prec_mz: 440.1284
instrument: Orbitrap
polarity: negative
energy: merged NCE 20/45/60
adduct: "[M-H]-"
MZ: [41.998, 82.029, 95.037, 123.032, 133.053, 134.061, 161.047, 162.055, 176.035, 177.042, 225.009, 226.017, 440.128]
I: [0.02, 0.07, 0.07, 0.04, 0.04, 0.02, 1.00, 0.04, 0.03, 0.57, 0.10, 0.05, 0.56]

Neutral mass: 441.1358
Precursor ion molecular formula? C22H22N3O5S-
Determine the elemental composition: C22H23N3O5S
IHD? 13
Structure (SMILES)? Cc1cc2c(cc1S(=O)(=O)N1CCCC1C(=O)N1CCc3ccccc31)OCC(=O)N2
Molecule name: 7-{[2-(2,3-DIHYDRO-1H-INDOLE-1-CARBONYL)PYRROLIDIN-1-YL]SULFONYL}-6-METHYL-3,4-DIHYDRO-2H-1,4-BENZOXAZIN-3-ONE
